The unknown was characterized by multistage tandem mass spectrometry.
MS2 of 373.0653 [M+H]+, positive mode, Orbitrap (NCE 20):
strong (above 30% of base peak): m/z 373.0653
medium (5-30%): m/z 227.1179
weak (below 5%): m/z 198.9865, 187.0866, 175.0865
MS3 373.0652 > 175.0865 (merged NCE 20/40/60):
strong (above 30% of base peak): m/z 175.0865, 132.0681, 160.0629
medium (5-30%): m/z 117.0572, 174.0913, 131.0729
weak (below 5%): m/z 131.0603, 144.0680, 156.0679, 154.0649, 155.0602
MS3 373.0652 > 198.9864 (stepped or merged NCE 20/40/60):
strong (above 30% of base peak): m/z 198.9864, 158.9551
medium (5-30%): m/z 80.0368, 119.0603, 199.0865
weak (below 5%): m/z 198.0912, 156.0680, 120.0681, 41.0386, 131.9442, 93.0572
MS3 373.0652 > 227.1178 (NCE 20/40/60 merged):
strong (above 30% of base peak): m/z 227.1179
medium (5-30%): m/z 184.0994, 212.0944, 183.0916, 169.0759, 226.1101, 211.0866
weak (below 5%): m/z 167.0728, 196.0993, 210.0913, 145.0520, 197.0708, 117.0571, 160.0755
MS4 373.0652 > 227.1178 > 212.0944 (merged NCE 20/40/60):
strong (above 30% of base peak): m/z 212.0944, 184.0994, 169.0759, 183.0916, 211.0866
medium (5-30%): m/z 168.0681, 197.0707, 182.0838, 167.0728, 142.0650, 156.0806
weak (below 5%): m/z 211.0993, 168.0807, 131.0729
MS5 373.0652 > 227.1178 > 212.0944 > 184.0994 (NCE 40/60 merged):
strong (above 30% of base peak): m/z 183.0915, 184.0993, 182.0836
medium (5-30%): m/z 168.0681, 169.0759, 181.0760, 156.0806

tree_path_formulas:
C17H18BrN4O+ -(C7H7BrN2)-> C10H11N2O+
C17H18BrN4O+ -(C10H10N2O)-> C7H8BrN2+
C17H18BrN4O+ -(C3H3BrN2)-> C14H15N2O+ -(CH3)-> C13H12N2O+ -(CO)-> C12H12N2+
FORMULA: C17H17BrN4O
NAME: 4-{3-[(4-bromo-1H-pyrazol-1-yl)methyl]azetidin-1-yl}-6-methoxyquinoline
SMILES: C1C(Cn2cc(Br)cn2)CN1c1ccnc2ccc(OC)cc12
